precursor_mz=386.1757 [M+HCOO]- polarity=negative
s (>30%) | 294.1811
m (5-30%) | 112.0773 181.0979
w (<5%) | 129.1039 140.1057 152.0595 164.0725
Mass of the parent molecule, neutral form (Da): 341.1773
Formulas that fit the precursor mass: C14H21F2N7O (-0.2 ppm), C16H27N3O3S (+0.5 ppm), C13H25F2N3O5 (+3.7 ppm), C16H27F4NS (-7.4 ppm), C15H30Cl2FN3 (-7.6 ppm); 38 CHNOPSFCl formulas within 10 ppm
Deduce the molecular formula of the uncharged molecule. C16H27N3O3S
Tentative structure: CCNC(=O)CN(CC)C(=O)C1CSCN1C(=O)C1CCCC1
Instrument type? Bruker timsTOF Pro 2
Which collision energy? 20/40/60 eV combined
CCS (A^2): 187.8
